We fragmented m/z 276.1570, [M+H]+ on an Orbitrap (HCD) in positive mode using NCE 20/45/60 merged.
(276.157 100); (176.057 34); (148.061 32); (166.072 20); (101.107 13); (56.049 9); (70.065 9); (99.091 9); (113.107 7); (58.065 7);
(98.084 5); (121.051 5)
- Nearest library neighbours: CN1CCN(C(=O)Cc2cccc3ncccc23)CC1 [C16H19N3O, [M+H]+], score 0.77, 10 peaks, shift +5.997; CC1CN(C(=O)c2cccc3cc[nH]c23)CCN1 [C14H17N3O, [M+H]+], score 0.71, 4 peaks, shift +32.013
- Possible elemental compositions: C14H20F3NO (+0.1 ppm), C12H17N7O (+1.0 ppm), C12H25N3S2 (+2.7 ppm), C17H19F2N (+4.2 ppm); 6 CHNOPSFCl formulas within 5 ppm
- Write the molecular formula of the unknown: C12H17N7O
- Formula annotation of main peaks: 176.057 C7H6N5O+, 148.061 C6H6N5+, 101.107 C5H13N2+, 70.065 C4H8N+, 56.049 C3H6N+
- Structure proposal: CC1CNCCN1C(=O)Cn1cnc2c(N)ncnc21
